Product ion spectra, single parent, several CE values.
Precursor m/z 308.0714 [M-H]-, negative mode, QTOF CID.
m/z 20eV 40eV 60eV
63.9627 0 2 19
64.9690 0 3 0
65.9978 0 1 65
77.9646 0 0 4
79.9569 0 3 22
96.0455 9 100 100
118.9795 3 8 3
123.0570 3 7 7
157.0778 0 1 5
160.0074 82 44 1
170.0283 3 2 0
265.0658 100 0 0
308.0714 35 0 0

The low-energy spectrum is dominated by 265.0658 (C12H13N2O3S-), the high-energy spectrum by 96.0455 (C5H6NO-).
fragments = 265.0658 C12H13N2O3S-; 160.0074 C5H6NO3S-; 96.0455 C5H6NO-; 79.9569 O3S-; 63.9627 O2S-
formula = C13H15N3O4S
smiles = Cc1noc(C)c1S(=O)(=O)NC(C(N)=O)c1ccccc1
